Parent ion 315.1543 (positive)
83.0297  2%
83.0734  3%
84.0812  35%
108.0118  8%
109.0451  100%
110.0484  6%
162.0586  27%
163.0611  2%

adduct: [M+H]+
formula: C15H23FN2O2S
diagnostic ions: 109.0451 = fluorobenzyl
smiles: CC(Cc1ccccc1F)NCC1CCCN1S(C)(=O)=O
name: [1-(2-fluorophenyl)propan-2-yl]({[(2R)-1-methanesulfonylpyrrolidin-2-yl]methyl})amine
instrument: Bruker timsTOF Pro 2
collision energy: 40 eV
ccs: 168.3
